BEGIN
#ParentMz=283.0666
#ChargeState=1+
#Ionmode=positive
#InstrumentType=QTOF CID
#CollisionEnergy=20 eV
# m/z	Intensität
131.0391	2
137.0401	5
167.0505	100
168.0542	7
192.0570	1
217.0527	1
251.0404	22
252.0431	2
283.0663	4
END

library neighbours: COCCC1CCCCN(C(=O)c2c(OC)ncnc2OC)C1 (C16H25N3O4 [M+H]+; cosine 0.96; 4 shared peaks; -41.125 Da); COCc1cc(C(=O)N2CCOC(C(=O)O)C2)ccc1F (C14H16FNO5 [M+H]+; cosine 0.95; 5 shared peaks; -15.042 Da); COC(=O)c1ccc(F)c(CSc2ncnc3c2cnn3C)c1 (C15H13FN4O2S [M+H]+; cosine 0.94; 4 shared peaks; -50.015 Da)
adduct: [M+H]+
formula: C11H11FN4O2S
precursor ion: C11H12FN4O2S+
groups: ester, methoxy, thioether, benzene ring, aryl fluoride
smiles: COC(=O)c1cc(F)ccc1CSc1nnc(N)[nH]1
name: methyl 2-{[(5-amino-4H-1,2,4-triazol-3-yl)sulfanyl]methyl}-5-fluorobenzoate
